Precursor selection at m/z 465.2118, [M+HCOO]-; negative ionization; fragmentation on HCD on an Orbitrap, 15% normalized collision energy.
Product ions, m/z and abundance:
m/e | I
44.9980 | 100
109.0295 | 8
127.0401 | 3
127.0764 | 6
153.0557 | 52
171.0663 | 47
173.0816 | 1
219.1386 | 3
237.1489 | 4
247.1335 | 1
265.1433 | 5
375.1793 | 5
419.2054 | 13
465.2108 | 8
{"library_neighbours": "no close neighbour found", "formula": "C23H32O7", "rdbe": "8", "np_class": "Terpenoids / Sesquiterpenoids / Drimane sesquiterpenoids", "name": "threo-6'-Hydroxyustusolate C", "smiles": "CC(O)C(O)C=CC=CC(=O)OC1C=C2COC(=O)C2(O)C2(C)CCCC(C)(C)C12"}
